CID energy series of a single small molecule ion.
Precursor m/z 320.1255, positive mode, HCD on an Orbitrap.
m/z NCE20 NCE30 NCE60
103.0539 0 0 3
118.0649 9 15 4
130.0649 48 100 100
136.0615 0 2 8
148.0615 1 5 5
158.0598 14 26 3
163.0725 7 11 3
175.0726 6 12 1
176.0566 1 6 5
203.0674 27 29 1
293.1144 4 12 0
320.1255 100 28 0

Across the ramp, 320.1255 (C16H14N7O+) is the base peak at the low end and 130.0649 (C9H8N+) at the high end.
adduct	[M+H]+
fragments	203.0674 C8H7N6O+; 175.0726 C7H7N6+; 163.0725 C6H7N6+; 158.0598 C10H8NO+; 130.0649 C9H8N+; 118.0649 C8H8N+
formula	C16H13N7O
smiles	O=C(Cn1ccc2ccccc21)Nc1cc(-n2cncn2)ncn1
